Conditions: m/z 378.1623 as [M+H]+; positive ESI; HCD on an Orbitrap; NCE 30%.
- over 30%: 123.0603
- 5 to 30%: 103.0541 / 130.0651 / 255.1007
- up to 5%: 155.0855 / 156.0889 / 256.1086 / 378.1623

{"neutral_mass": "377.1540", "precursor_ion": "C22H21FN3O2+", "fragments": "130.0651 C9H8N+, 123.0603 C8H8F+, 103.0541 C8H7+", "diagnostic_ions": "130.0651 = indolylmethyl (quinolinium)", "formula": "C22H20FN3O2", "rdbe": "14", "class": "Amino acids, peptides, and analogues", "groups": "imide, benzene ring, indole, aryl fluoride", "name": "IM-12", "smiles": "Cc1[nH]c2ccccc2c1C1=C(NCCc2ccc(F)cc2)C(=O)N(C)C1=O"}
